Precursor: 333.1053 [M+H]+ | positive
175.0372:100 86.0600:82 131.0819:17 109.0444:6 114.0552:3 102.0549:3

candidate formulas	C14H15F3N2O4 (-1.1 ppm), C11H16N4O8 (+3.6 ppm), C22H17ClO (+3.7 ppm); 81 CHNOPSFCl formulas within 10 ppm
formula	C14H15F3N2O4
fragments	175.0372 C8H6F3O+; 131.0819 C5H11N2O2+; 114.0552 C5H8NO2+; 86.0600 C4H8NO+
groups	amide, benzene ring, morpholine, trifluoromethyl
smiles	NC(=O)C1CN(C(=O)Cc2ccc(OC(F)(F)F)cc2)CCO1
instrument	Bruker timsTOF Pro 2
collision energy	40 eV
ccs	168.1
